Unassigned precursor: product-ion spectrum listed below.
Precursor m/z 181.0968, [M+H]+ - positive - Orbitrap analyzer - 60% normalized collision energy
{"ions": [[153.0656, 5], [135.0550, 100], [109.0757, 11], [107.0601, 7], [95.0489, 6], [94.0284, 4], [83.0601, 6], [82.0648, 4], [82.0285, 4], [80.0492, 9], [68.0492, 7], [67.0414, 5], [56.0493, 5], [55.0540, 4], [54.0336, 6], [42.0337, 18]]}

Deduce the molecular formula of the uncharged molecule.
C9H12N2O2
Propose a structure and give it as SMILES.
Cn1cc(C(=O)O)c(C2CCC2)n1
